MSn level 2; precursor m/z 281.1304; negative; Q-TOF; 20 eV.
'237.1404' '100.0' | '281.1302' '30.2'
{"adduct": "[M-H]-", "formula": "C17H18N2O2", "rdbe": "10", "smiles": "O=C(O)c1ccc(N2CCC(Cc3ccccc3)C2)nc1"}
